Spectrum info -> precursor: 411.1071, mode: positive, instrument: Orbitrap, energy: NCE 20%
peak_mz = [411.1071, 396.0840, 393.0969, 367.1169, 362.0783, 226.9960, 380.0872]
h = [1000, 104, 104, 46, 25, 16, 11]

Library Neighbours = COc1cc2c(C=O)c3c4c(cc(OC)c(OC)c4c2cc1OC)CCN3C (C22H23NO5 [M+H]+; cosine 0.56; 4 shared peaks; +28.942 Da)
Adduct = [M+H]+
Formula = C22H18O8
Class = Lignans, neolignans and related compounds > Arylnaphthalene lignans
Groups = lactone; phenol; methoxy; benzene ring
Name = Dehydropodophyllotoxin
Smiles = COc1cc(-c2c3c(c(O)c4cc5c(cc24)OCO5)COC3=O)cc(OC)c1OC
Reported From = Hernandia ovigera, Hernandia guianensis and 5 more
